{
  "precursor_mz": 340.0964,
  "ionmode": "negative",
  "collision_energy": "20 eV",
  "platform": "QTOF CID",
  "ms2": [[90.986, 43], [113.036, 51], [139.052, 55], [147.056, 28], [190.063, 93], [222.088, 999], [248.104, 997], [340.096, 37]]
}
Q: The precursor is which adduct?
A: [M-H]-
Q: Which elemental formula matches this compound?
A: C14H19N3O5S
Q: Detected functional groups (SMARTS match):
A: amide, sulfone, methoxy, pyridine
Q: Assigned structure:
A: c1ccc(C(=O)NC(C)C(=O)N2CCS(=O)(=O)CC2)c(OC)n1
